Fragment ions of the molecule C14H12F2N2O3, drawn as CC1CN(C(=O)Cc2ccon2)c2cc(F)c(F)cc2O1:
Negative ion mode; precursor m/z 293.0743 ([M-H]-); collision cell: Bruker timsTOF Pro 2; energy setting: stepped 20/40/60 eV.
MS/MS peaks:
80.014; 12% (C4H2NO-) / 108.009; 14% (C5H2NO2-) / 109.017; 45% (C5H3NO2-) / 143.018; 100% (C6H3F2NO-) / 184.057; 74% (C9H8F2NO-) / 190.030; 22% (C10H5FNO2-) / 203.026; 15% (C10H4FN2O2-) / 208.046; 9% (C10H6F2N2O-) / 245.075; 13% / 265.078; 12% (C13H11F2N2O2-) / 273.069; 29% (C14H10FN2O3-) / 293.074; 24% (C14H11F2N2O3-)
